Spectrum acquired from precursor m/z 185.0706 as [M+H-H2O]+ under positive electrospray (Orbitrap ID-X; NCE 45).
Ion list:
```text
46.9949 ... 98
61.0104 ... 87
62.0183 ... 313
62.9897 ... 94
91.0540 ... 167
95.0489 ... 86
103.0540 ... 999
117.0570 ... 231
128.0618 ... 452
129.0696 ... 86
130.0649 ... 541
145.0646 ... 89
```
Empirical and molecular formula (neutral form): C11H10N2O2. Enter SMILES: Cc1ccccc1-c1cc(C(=O)O)[nH]n1.
